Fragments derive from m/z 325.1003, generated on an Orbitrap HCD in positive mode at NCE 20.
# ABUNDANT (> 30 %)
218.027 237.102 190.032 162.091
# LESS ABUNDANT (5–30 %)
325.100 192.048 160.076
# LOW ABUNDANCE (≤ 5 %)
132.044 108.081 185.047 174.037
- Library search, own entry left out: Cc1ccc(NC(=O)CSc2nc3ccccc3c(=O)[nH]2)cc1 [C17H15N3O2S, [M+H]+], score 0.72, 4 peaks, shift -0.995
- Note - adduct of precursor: [M+H]+
- Provide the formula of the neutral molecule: C18H16N2O2S
- 2D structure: c1cc(N2C(=O)CCSC23C(=O)Nc2ccccc23)ccc1C
